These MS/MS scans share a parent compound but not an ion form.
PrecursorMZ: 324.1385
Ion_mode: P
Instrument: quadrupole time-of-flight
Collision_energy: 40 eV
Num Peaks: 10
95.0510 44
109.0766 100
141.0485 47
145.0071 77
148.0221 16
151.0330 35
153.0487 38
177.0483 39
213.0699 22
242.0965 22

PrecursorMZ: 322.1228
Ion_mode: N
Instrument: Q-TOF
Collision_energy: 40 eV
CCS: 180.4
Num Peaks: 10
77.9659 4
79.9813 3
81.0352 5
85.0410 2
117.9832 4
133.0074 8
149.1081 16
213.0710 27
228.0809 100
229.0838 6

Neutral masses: 323.1312 from 324.1385 as [M+H]+; 323.1301 from 322.1228 as [M-H]-.
- Which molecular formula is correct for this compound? C15H21N3O3S
- Which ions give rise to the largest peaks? from the [M+H]+ precursor, 177.0483 C9H9N2S+; 153.0487 C7H9N2S+; 145.0071 C4H5N2O2S+; 141.0485 C6H9N2S+; 109.0766 C6H9N2+
- Suggested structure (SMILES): Cn1cc(S(=O)(=O)NCCc2ccco2)c(C2CCCC2)n1
